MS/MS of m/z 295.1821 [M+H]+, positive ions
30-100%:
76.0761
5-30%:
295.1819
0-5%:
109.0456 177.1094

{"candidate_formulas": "C9H23FN8S (-0.7 ppm), C16H23FN2O2 (+1.6 ppm), C14H28FO3P (-4.0 ppm), C16H26N2OS (-6.0 ppm), C14H22F4N2 (+9.9 ppm); 14 CHNOPSFCl formulas within 10 ppm", "formula": "C16H23FN2O2", "groups": "alcohol; urea; benzene ring; aryl fluoride", "smiles": "CC(CO)NC(=O)NCC1(c2ccc(F)cc2)CCCC1", "instrument": "Bruker timsTOF Pro 2", "collision_energy": "20 eV", "ccs": "164.9"}
